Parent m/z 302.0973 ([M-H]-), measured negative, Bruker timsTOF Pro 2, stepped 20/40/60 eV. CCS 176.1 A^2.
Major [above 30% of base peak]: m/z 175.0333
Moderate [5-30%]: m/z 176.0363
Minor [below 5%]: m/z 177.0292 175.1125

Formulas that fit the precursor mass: C10H20F2NO5P (-0.5 ppm), C15H17N3O2S (+1.4 ppm), C12H18FN3O3S (-2.4 ppm); 45 CHNOPSFCl formulas within 10 ppm. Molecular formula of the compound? C15H17N3O2S. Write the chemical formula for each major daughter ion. 175.0333 C9H7N2S-. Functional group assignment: alcohol; urea; benzene ring. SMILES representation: C(NC(=O)Nc1cc(-c2ccccc2)ns1)C(O)C1CC1.
